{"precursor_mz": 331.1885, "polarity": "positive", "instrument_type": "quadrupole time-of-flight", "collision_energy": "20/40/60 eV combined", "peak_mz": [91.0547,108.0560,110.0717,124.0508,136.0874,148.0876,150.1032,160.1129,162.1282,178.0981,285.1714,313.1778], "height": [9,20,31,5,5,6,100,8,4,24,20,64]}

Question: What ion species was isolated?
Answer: [M+H]+
Question: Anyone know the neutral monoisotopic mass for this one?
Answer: 330.1804
Question: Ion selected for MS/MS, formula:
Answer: C16H23N6O2+
Question: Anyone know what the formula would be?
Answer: C16H22N6O2
Question: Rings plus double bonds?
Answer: 9
Question: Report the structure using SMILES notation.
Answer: Cn1ccc(N2CCCC(n3cc(CC(O)C4CC4)nn3)C2=O)n1
Question: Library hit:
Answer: 3-[4-(2-cyclopropyl-2-hydroxyethyl)-1H-1,2,3-triazol-1-yl]-1-(1-methyl-1H-pyrazol-3-yl)piperidin-2-one
